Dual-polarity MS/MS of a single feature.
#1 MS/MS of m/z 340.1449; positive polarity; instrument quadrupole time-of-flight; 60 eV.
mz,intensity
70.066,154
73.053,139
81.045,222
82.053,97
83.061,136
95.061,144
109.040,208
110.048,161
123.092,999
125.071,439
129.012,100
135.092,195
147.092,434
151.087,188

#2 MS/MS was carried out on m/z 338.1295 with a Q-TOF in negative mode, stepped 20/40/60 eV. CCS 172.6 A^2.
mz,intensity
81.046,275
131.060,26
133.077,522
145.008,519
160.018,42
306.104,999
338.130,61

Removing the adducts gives 339.1376 from 340.1449 as [M+H]+, 339.1368 from 338.1295 as [M-H]-.
- Which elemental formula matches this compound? C14H21N5O3S
- Annotate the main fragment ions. from the [M-H]- precursor, 306.104 C13H16N5O2S-, 160.018 C4H6N3O2S-, 145.008 C4H5N2O2S-, 133.077 C8H9N2-, 81.046 C4H5N2-
- Molecular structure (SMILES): COC1CC(c2nc(C)c(C)[nH]2)N(S(=O)(=O)c2cn(C)cn2)C1
- Structure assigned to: 2-[(2S,4R)-4-methoxy-1-[(1-methyl-1H-imidazol-4-yl)sulfonyl]pyrrolidin-2-yl]-4,5-dimethyl-1H-imidazole
